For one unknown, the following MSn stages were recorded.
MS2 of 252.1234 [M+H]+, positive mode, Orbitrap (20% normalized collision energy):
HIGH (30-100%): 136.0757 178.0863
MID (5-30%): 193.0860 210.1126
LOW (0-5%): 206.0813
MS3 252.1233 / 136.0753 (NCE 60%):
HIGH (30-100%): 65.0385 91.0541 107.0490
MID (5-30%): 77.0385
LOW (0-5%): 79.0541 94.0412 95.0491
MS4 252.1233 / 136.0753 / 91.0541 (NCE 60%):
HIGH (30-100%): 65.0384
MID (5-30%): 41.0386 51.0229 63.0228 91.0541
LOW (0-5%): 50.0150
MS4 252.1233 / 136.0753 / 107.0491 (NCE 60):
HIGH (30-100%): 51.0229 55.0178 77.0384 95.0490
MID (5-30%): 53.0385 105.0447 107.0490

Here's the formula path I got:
C13H18NO4+, minus C5H8O3 gives C8H10NO+, minus CH3NO gives C7H7+
C13H18NO4+, minus C5H8O3 gives C8H10NO+, minus CH3N gives C7H7O+
FORMULA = C13H17NO4
SMILES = CCOC(=O)C(Cc1ccc(O)cc1)NC(C)=O
